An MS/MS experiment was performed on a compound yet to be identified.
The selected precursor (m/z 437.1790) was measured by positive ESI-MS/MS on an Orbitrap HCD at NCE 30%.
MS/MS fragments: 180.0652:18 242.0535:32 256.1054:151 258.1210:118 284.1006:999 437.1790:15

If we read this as [M+H]+, the neutral should be 437.1790 - 1.0073 = 436.1717 Da.
5 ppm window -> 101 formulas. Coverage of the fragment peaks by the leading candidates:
C17H22F2N10S -0.1 ppm, 100%
C15H25FN6O8 -0.2 ppm, 100%
C19H20N10O3 -0.6 ppm, 100%
C21H23F3N4O3 -1.2 ppm, 100%
C19H20N10O3 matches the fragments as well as C21H23F3N4O3; still, the formula is C21H23F3N4O3 (-1.2 ppm, RDBE 11).
Sub-formulas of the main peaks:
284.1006 C13H13F3N3O+, loss of C8H11NO2
258.1210 C12H15F3N3+, loss of C9H9NO3
256.1054 C12H13F3N3+, loss of C9H11NO3
Fragment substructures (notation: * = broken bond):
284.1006 *C(=O)N1CCC2CN(c3ccc(C(F)(F)F)cn3)CC21
258.1210 *N1CCC2CN(c3ccc(C(F)(F)F)cn3)CC21
256.1054 *N1CCC2CN(c3ccc(C(F)(F)F)cn3)CC21
Final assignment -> N-(2,3-dimethoxyphenyl)-5-[5-(trifluoromethyl)pyridin-2-yl]-octahydropyrrolo[3,4-b]pyrrole-1-carboxamide, C21H23F3N4O3, COc1cccc(NC(=O)N2CCC3CN(c4ccc(C(F)(F)F)cn4)CC32)c1OC
